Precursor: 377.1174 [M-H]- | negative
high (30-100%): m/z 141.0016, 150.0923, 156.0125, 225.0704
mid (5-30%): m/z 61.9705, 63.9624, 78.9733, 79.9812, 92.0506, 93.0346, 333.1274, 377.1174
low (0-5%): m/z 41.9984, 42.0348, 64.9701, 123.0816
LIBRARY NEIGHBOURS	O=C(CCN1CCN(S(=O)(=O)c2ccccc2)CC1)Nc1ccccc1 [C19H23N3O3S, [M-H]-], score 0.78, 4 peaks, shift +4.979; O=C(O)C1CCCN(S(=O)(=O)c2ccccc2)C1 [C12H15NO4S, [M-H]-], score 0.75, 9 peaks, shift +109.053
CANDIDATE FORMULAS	C18H22N2O5S (-0.7 ppm), C12H23N6O4PS (+2.0 ppm), C15H20F2N2O7 (+2.2 ppm); 66 CHNOPSFCl formulas within 5 ppm
FORMULA	C18H22N2O5S
GROUPS	carboxylic acid; amide; sulfonamide; benzene ring; piperazine
SMILES	CC1=C(C(=O)N2CCN(S(=O)(=O)c3ccc(C(=O)O)cc3)CC2)CCC1
INSTRUMENT	Orbitrap ID-X, MSn scans merged into one pseudo-MS2
COLLISION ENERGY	NCE 20/30/40/60 merged
